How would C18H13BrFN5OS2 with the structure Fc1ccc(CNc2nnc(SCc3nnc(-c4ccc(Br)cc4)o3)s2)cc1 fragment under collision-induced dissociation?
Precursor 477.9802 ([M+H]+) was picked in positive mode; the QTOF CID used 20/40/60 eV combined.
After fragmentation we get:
'102.0466' '10'
'109.0453' '100' [C7H6F+]
'180.9654' '8'
'182.9448' '25'
'477.9811' '31' [C18H14BrFN5OS2+]
